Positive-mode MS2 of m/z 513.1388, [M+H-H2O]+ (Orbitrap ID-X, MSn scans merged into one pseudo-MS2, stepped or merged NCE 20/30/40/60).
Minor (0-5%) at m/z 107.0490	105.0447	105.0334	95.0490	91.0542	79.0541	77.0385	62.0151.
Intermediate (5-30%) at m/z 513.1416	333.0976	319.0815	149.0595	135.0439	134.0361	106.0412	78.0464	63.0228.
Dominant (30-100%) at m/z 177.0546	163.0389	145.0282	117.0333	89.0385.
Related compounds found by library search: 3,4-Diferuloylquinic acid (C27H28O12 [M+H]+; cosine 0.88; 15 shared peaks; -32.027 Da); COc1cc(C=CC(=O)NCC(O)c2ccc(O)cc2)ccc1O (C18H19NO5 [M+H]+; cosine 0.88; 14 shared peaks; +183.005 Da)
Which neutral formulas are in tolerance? C27H25ClF2N2O5 (+0.2 ppm), C26H26O12 (-0.6 ppm), C33H20F2N2O3 (-4.0 ppm), C18H33Cl2N6O4PS (+4.2 ppm), C20H30ClF2N2O8P (+4.6 ppm); 299 CHNOPSFCl formulas within 5 ppm
Determine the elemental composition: C26H26O12
Can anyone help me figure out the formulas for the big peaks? 177.0546 C10H9O3+; 145.0282 C9H5O2+; 89.0385 C7H5+
How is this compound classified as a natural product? Shikimates and Phenylpropanoids > Phenylpropanoids (C6-C3) > Cinnamic acids and derivatives
Functional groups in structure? carboxylic acid, ester, phenol, alcohol, methoxy, benzene ring
Inferred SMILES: Oc1ccc(C=CC(=O)OC2CC(O)(C(=O)O)CC(O)C2OC(=O)C=Cc2ccc(O)c(O)c2)cc1OC
Common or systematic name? 4-Caffeoyl-5-feruloylquinic acid
Commonly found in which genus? Coffea
